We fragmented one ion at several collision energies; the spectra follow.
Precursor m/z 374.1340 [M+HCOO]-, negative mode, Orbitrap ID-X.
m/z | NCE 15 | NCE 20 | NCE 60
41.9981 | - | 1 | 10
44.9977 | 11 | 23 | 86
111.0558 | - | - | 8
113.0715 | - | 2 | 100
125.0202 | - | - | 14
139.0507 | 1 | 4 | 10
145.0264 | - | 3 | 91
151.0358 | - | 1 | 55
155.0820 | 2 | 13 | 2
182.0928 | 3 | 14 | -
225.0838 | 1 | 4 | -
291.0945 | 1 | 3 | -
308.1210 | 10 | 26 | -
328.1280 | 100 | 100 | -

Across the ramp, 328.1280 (C15H17F3N3O2-) is the base peak at the low end and 113.0715 (C5H9N2O-) at the high end.
1. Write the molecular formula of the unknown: C15H18F3N3O2
2. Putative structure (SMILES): NC(CC(=O)NCC(=O)NC1CC1)Cc1cc(F)c(F)cc1F
